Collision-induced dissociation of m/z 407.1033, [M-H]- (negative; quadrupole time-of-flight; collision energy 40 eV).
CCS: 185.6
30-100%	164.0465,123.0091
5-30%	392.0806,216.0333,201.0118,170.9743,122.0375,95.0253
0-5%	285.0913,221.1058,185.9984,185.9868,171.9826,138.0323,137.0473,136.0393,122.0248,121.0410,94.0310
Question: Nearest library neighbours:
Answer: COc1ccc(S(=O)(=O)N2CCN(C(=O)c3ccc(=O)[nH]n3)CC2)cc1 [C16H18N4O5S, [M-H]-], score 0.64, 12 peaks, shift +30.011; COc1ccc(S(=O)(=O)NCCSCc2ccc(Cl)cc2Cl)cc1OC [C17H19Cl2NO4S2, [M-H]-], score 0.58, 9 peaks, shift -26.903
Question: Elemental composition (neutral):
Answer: C17H20N4O6S
Question: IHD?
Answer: 10
Question: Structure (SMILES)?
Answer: COc1ccc(S(=O)(=O)N2CCN(C(=O)c3ccc(=O)[nH]n3)CC2)cc1OC
Question: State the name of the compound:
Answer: 6-[4-(3,4-dimethoxybenzenesulfonyl)piperazine-1-carbonyl]-2,3-dihydropyridazin-3-one
